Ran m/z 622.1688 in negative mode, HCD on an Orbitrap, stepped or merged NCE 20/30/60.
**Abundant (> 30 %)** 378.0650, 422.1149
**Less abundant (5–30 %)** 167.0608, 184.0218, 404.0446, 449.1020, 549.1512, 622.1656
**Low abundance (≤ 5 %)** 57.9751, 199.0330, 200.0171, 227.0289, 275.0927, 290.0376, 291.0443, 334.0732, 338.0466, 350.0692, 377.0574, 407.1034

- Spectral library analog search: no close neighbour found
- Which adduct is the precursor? [M-H]-
- Anyone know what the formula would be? C29H27F2N7O5S
- Exercise: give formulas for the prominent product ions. 549.1512 C27H23F2N6O3S-
- Based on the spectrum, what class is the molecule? Benzenoids > Benzene and substituted derivatives > N-phenylureas
- Structure, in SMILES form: CONC(=O)Nc1ccc(-c2sc3c(c2CN(C)C)c(=O)n(-c2ccc(OC)nn2)c(=O)n3Cc2c(F)cccc2F)cc1
- Annotated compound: Relugolix
